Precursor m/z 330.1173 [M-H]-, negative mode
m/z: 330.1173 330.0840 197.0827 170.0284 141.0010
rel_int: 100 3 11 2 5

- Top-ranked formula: C16H15F2N5O
- Elemental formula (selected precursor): C16H14F2N5O-
- What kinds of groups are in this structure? amide; benzene ring; pyrazole
- Structure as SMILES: Cn1nc(-c2ccccc2)c2c(NC(=O)C3CC3C(F)F)[nH]nc21
- MS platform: Orbitrap ID-X
- Collision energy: 20% (normalized)
